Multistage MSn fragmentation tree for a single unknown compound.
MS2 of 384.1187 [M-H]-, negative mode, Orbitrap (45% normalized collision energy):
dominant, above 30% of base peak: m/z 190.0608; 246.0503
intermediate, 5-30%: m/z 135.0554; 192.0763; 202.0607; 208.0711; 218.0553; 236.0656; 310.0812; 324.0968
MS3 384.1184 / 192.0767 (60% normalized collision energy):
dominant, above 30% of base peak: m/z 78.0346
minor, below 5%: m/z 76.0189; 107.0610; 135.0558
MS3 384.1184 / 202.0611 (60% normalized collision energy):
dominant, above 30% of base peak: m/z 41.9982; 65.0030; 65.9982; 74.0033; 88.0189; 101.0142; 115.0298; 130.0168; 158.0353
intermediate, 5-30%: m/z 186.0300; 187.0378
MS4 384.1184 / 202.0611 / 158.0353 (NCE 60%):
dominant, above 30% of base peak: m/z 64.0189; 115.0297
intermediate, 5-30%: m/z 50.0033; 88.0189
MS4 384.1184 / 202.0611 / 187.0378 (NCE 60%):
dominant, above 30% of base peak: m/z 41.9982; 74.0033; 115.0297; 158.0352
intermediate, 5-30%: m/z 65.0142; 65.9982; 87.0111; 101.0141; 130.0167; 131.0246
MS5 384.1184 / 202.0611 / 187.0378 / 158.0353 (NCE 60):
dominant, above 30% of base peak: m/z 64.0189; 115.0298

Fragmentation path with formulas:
C19H18N3O6-, minus C10H8O4 gives C9H10N3O2-
C19H18N3O6-, minus C9H10O4 gives C10H8N3O2-, minus C2H4O gives C8H4N3O-
C19H18N3O6-, minus C9H10O4 gives C10H8N3O2-, minus CH3 gives C9H5N3O2-, minus CHO gives C8H4N3O-
Formula: C19H19N3O6
Smiles: COc1cccc(C2C3=C(COC3=O)Nc3c2c(=O)n(C)c(=O)n3C)c1OC
